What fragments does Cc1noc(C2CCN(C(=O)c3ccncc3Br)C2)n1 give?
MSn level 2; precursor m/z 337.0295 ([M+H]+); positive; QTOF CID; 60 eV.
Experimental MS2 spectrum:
strong (>30%): 157.9606 155.9451 128.9340 156.9528
medium (5-30%): 79.0421 183.9393 78.0343 83.0241 145.0772 119.0617 118.0655
weak (<5%): 175.0871 184.9715 170.9700 147.0555 155.0612
